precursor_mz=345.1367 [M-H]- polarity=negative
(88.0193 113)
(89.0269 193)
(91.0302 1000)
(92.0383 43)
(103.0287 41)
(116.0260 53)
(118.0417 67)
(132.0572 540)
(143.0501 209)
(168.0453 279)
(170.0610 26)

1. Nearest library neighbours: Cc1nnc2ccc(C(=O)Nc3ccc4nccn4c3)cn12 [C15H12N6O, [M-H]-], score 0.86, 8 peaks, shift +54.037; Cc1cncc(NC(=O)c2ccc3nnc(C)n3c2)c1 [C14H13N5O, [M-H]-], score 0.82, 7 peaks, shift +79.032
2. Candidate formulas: C20H18N4O2 (+2.9 ppm), C15H18F4N4O (+6.7 ppm), C18H28Cl2O2 (-7.7 ppm), C18H17F3N4 (+10.0 ppm); 71 CHNOPSFCl formulas within 10 ppm
3. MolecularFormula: C20H18N4O2
4. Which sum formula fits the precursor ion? C20H17N4O2-
5. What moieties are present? amide; methoxy; benzene ring; pyridine
6. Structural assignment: COc1ccc2ccccc2c1CNC(=O)c1ccc2nnc(C)n2c1
7. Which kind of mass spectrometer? Bruker timsTOF Pro 2
8. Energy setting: 60 eV
9. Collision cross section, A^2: 188.2
